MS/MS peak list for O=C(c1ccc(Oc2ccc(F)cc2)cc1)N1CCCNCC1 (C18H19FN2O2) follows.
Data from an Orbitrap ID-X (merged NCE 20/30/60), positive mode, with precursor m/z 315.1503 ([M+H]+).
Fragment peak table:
133.0445 117
159.0601 631 C11H8F+
215.0505 999 C13H8FO2+
315.1505 119 C18H20FN2O2+
